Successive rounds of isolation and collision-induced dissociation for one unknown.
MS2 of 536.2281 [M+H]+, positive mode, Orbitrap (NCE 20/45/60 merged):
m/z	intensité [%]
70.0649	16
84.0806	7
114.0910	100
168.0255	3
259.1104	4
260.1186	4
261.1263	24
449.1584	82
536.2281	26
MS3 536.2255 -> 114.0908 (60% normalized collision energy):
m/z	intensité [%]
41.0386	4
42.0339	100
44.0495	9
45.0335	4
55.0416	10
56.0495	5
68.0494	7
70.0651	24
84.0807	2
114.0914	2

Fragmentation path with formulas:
C29H29F3N5O2+ -(C23H17F3N4O)-> C6H12NO+
formula: C29H28F3N5O2
smiles: Cc1ccc(C(=O)Nc2cccc(C(F)(F)F)c2)cc1-c1ccc2nc(NCCN3CCOCC3)ncc2c1
name: AMG-47a
